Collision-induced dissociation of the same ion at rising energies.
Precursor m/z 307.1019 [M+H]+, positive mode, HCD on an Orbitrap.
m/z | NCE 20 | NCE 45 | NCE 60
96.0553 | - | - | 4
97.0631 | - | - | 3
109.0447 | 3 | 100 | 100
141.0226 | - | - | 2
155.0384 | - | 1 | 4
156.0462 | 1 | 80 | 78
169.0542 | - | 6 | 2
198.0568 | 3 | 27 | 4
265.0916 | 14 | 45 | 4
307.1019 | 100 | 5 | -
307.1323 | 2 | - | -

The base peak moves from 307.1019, C14H16FN4OS+, at the lowest energy to 109.0447, C7H6F+, at the highest.
1. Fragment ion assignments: 265.0916 C12H14FN4S+; 198.0568 C7H10N4OS+; 156.0462 C5H8N4S+; 109.0447 C7H6F+
2. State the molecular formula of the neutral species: C14H15FN4OS
3. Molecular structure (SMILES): c12nnc(SCc3ccc(F)cc3)n1CCCN2C(C)=O
